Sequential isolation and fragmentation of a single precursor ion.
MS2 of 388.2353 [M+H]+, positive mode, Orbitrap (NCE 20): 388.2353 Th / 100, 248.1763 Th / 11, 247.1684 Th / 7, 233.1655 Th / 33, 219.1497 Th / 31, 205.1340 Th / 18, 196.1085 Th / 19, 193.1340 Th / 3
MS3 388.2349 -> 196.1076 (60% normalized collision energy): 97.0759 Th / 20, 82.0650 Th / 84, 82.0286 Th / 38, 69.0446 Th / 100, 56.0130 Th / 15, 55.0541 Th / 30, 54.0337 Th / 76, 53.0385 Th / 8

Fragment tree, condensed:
C20H30N5O3+ -(C11H16N2O)-> C9H14N3O2+
formula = C20H29N5O3
smiles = COc1ccccc1N1CCN(CCCNc2cc(=O)n(C)c(=O)n2C)CC1
name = urapidil
